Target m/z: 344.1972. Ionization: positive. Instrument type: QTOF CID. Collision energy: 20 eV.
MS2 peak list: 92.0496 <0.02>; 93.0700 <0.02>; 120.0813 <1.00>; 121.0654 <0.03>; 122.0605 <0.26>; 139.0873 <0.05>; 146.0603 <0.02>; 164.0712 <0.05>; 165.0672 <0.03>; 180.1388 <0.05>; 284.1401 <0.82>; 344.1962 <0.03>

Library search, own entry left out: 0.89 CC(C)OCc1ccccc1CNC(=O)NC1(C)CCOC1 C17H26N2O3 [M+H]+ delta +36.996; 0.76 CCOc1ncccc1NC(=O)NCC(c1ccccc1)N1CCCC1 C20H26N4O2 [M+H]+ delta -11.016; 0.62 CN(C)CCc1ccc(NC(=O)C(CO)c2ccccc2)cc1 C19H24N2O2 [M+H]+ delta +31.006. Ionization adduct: [M+H]+. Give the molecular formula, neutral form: C19H25N3O3. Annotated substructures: methoxy, urea, benzene ring, pyridine. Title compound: 3-[(2-methoxypyridin-3-yl)methyl]-1-({2-[(propan-2-yloxy)methyl]phenyl}methyl)urea. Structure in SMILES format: n1cccc(CNC(=O)NCc2ccccc2COC(C)C)c1OC.
